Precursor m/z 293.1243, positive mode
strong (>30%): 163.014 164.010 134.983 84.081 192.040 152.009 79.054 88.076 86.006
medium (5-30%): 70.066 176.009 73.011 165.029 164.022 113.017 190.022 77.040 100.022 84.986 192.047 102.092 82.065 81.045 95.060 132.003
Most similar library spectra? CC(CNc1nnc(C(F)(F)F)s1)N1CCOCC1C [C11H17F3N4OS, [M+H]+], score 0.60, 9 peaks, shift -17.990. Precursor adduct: [M+H]+. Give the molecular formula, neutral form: C11H18F2N4OS. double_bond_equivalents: 4. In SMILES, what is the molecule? CC1CN(c2nnc(C(F)F)s2)CC(C)N1CCO. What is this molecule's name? 2-[(2R,6S)-4-[5-(difluoromethyl)-1,3,4-thiadiazol-2-yl]-2,6-dimethylpiperazin-1-yl]ethan-1-ol. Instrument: Bruker timsTOF Pro 2. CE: 60 eV. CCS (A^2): 165.3.
